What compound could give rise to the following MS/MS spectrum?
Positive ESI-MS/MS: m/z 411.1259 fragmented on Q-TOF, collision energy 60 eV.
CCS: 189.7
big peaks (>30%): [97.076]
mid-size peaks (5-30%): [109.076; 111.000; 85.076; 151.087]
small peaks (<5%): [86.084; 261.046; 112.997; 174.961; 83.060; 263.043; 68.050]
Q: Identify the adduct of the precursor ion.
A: [M+H]+
Q: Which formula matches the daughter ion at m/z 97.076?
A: C5H9N2+
Q: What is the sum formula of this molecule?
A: C18H23ClN4O3S
Q: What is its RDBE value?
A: 9
Q: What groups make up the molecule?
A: amide; sulfonamide; benzene ring; piperazine; pyrazole; aryl chloride
Q: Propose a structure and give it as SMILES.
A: Cc1cc(C)n(CCC(=O)N2CCN(S(=O)(=O)c3ccc(Cl)cc3)CC2)n1
Q: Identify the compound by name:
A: 1-[4-(4-chlorobenzenesulfonyl)piperazin-1-yl]-3-(3,5-dimethyl-1H-pyrazol-1-yl)propan-1-one
